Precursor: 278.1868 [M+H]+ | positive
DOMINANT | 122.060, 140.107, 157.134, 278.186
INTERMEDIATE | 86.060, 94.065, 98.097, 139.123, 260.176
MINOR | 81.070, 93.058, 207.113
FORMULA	C15H23N3O2
SMILES	CC(=O)N1CCN(Cc2nc(C)ccc2O)C(C)(C)C1
INSTRUMENT	Bruker timsTOF Pro 2
COLLISION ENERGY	stepped 20/40/60 eV
CCS	165.8
